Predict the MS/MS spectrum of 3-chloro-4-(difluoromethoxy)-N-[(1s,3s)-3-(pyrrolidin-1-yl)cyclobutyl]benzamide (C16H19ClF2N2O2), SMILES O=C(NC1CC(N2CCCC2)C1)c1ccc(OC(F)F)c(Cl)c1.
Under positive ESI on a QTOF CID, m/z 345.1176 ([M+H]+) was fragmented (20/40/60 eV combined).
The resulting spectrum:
345.118 100 C16H20ClF2N2O2+
204.987 38 C8H4ClF2O2+
154.990 38 C7H4ClO2+
124.113 28 C8H14N+
126.995 3
Collision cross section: 182.4
